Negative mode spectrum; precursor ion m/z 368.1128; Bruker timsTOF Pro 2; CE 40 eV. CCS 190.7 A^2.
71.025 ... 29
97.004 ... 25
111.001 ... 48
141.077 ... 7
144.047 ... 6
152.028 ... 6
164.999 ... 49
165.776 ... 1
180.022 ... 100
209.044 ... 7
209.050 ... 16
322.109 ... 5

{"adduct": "[M+HCOO]-", "candidate_formulas": "C14H18ClN5O2 (-0.9 ppm), C12H14FN7O3 (+1.2 ppm), C16H18FNO5 (-7.1 ppm), C14H23ClFNO2S (+7.4 ppm); 51 CHNOPSFCl formulas within 10 ppm", "formula": "C14H18ClN5O2", "smiles": "CC(NC(=O)NCc1nc(N(C)C)no1)c1ccc(Cl)cc1", "name": "1-[(1R)-1-(4-chlorophenyl)ethyl]-3-{[3-(dimethylamino)-1,2,4-oxadiazol-5-yl]methyl}urea"}
